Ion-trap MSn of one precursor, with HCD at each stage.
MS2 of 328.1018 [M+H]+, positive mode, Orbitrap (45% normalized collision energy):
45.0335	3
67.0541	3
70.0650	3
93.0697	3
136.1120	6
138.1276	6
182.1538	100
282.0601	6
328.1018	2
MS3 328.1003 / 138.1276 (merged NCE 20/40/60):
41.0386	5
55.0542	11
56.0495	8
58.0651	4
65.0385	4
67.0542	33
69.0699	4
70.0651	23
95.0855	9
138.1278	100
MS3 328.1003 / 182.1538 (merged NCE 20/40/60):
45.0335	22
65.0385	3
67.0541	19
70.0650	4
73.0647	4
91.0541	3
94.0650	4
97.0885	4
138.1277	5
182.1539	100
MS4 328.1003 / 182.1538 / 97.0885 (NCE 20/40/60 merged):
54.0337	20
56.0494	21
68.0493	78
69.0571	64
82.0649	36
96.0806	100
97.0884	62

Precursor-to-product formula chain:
C14H23BrN3O+, minus C5H7BrN2O gives C9H16N+
C14H23BrN3O+, minus C3H3BrN2 gives C11H20NO+, minus C5H9O gives C6H11N+
Which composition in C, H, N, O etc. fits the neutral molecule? C14H22BrN3O
Can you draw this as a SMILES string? c1(Br)cnn(C2CC3CCC(C2)N3CCOCC)c1
